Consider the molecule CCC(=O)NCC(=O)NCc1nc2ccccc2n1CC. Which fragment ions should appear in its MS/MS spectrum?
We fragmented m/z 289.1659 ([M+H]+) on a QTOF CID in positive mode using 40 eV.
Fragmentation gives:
mass & Abundance \\
118.0661 & 6 \\
131.0611 & 7 \\
159.0922 & 100 \\
176.1191 & 5 \\
233.1399 & 2 \\
CCS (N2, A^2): 163.7
